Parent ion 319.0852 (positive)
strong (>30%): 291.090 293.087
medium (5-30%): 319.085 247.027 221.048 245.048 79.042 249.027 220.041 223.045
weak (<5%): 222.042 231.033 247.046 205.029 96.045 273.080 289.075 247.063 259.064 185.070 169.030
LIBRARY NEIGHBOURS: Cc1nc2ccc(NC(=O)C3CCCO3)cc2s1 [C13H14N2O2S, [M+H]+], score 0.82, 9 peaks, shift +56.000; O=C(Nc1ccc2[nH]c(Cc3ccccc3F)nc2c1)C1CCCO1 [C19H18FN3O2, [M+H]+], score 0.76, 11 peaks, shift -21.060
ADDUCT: [M+H]+
NEUTRAL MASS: 318.0771
CANDIDATE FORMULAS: C13H16ClFN2O4 (-1.1 ppm), C16H15ClN2O3 (+2.5 ppm), C10H22O7S2 (-8.7 ppm); 76 CHNOPSFCl formulas within 10 ppm
FORMULA: C16H15ClN2O3
FRAGMENTS: 291.090 C15H16ClN2O2+; 247.027 C12H8ClN2O2+; 245.048 C13H10ClN2O+; 221.048 C11H10ClN2O+; 79.042 C5H5N+
NEUTRAL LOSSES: CO (carbon monoxide) to 291.090
SMILES: O=C(Nc1ccc(Oc2ccncc2)c(Cl)c1)C1CCCO1
INSTRUMENT: Bruker timsTOF Pro 2
COLLISION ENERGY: 40 eV
CCS: 183.1
